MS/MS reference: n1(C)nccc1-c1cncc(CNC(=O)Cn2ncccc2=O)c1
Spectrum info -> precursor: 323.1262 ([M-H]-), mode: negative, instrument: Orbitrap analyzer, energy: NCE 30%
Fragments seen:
mz=109.0400 int=999 [C5H5N2O-], mz=95.0244 int=29 [C4H3N2O-], mz=82.0292 int=152, mz=81.0213 int=313, mz=41.9980 int=29 [CNO-]
